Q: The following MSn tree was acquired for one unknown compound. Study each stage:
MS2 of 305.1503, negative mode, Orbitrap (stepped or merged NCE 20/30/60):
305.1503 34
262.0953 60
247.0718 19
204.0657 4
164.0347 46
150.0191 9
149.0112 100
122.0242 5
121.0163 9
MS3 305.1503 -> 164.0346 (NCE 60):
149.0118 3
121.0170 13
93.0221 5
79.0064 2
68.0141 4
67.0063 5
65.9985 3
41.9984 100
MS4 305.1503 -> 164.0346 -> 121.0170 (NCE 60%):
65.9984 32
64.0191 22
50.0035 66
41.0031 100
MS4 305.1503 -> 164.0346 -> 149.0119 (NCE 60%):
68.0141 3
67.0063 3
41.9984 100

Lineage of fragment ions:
C16H21N2O4- -(C8H15NO)-> C8H6NO3- -(C2H3O)-> C6H3NO2-
C16H21N2O4- -(C8H15NO)-> C8H6NO3- -(CH3)-> C7H3NO3-
What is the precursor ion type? [M-H]-. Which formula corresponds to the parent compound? C16H22N2O4. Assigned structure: COc1cc(NC(=O)C2CCCC(=O)N2)ccc1OC(C)C.
